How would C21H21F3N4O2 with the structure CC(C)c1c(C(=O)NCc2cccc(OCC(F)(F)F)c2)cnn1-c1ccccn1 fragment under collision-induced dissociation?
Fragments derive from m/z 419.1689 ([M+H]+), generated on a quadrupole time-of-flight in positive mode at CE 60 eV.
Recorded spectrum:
mz[78.0343]=10 <C5H4N+>,
mz[78.0467]=10,
mz[91.0547]=29 <C7H7+>,
mz[106.0419]=6,
mz[107.0496]=10 <C7H7O+>,
mz[146.0719]=7,
mz[189.0528]=100 <C9H8F3O+>,
mz[214.0981]=5
CCS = 202.3
